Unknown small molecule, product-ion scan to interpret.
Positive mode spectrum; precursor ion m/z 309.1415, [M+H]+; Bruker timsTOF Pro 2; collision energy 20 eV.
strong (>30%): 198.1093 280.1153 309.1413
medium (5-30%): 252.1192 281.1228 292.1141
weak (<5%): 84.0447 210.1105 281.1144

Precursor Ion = C16H19F2N2O2+
Fragments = 292.1141 C16H16F2NO2+, 281.1228 C15H17F2NO2+, 280.1153 C15H16F2NO2+, 252.1192 C14H16F2NO+, 210.1105 C12H14F2N+, 198.1093 C11H14F2N+, 84.0447 C4H6NO+
Formula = C16H18F2N2O2
Rdbe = 8
Name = 4-[4-(2,3-difluorophenyl)piperidine-1-carbonyl]pyrrolidin-2-one
Smiles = O=C1CC(C(=O)N2CCC(c3cccc(F)c3F)CC2)CN1
